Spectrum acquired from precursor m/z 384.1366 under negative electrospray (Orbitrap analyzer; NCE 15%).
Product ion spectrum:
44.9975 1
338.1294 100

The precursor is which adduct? [M+HCOO]-. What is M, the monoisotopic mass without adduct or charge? 339.1383. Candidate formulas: C19H18FN3O2 (+0.3 ppm), C11H20ClF2N7O (-0.6 ppm), C10H21N5O8 (-1.8 ppm), C12H15F2N9O (+4.8 ppm); 26 CHNOPSFCl formulas within 5 ppm. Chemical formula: C19H18FN3O2. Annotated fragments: 338.1294 C19H17FN3O2-. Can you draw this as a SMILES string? O=C(c1ccoc1)N1CCCC(c2cc(-c3ccc(F)cc3)n[nH]2)C1. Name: 3-[3-(4-FLUOROPHENYL)-1H-PYRAZOL-5-YL]-1-(FURAN-3-CARBONYL)PIPERIDINE.
